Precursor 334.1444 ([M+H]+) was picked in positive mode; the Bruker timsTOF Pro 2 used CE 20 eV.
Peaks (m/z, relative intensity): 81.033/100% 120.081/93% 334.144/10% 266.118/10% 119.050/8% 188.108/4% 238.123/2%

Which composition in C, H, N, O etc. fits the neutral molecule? C21H19NO3
Canonical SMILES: Cc1ccc(N(Cc2ccco2)C(=O)C2Cc3ccccc3O2)cc1
What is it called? N-[(furan-2-yl)methyl]-N-(4-methylphenyl)-2,3-dihydro-1-benzofuran-2-carboxamide
